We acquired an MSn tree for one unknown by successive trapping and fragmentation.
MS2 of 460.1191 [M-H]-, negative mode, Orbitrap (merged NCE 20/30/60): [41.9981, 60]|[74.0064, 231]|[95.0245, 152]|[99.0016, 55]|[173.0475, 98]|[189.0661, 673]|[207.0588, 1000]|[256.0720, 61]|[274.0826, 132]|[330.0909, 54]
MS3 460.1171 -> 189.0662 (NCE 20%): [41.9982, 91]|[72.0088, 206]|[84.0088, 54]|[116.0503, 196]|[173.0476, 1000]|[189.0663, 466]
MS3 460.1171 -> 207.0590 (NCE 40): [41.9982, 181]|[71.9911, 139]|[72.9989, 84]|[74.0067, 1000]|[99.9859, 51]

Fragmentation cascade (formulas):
C21H22N3O7S- -(C11H13NO5S)-> C10H9N2O2-
C21H22N3O7S- -(C11H11NO6)-> C10H11N2OS-
Give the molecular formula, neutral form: C21H23N3O7S
Canonical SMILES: Cc1oc(=O)oc1COC(=O)C1N2C(=O)C(NC(=O)C(N)c3ccccc3)C2SC1(C)C
What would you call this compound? Lenampicillin
